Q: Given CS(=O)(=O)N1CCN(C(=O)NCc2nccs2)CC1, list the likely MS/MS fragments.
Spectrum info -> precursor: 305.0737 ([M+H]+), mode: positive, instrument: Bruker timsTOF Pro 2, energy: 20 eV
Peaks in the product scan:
S [>30%] at m/z 141.012 [C5H5N2OS+], 165.070 [C5H13N2O2S+].
M [5-30%] at m/z 98.007 [C4H4NS+], 305.074 [C10H17N4O3S2+].
W [<5%] at m/z 191.049 [C6H11N2O3S+].
Collision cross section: 156.4
